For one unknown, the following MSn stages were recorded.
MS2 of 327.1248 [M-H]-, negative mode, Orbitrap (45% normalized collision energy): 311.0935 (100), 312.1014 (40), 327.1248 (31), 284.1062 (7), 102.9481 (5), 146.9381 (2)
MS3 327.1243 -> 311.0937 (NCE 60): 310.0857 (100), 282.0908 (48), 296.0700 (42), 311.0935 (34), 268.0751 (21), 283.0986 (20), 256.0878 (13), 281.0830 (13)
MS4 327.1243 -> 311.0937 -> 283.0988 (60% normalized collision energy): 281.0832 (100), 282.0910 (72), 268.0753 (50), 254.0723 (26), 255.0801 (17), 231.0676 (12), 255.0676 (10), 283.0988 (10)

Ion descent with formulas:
C20H15N4O- -(CH4)-> C19H11N4O- -(CO)-> C18H11N4-
Q: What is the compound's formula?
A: C20H16N4O
Q: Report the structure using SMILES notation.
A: N#Cc1c(C)cc(Nc2cccc(OC)c2)n2c1nc1ccccc12
